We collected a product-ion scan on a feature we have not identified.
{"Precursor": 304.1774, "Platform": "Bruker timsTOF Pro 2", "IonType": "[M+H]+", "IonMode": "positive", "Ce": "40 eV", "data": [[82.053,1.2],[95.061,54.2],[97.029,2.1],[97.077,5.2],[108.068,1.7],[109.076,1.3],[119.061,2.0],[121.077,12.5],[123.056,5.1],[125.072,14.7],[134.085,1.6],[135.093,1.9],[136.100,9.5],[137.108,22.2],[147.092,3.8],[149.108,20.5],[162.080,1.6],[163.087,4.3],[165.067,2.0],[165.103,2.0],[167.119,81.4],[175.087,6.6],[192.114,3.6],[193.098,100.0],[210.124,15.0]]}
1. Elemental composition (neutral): C15H21N5O2
2. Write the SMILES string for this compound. CCn1ccnc1C1OCCC1C(=O)NC(C)c1cn[nH]c1
